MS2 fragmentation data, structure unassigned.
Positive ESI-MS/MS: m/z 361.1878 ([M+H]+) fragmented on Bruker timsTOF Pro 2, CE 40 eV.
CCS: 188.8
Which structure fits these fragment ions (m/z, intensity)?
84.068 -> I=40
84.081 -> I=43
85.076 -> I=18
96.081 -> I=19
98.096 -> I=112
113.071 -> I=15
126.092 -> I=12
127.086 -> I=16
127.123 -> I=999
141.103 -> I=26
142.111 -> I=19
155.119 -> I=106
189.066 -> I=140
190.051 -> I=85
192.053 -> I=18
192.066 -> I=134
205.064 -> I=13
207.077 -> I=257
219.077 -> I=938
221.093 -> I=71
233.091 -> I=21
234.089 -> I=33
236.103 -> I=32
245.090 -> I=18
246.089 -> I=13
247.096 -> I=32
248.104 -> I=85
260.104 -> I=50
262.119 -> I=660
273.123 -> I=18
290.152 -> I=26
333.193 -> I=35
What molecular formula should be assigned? C18H24N4O4
Structure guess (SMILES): COc1cc2nc(CN3CCNC(=O)C3C(C)C)[nH]c(=O)c2cc1OC
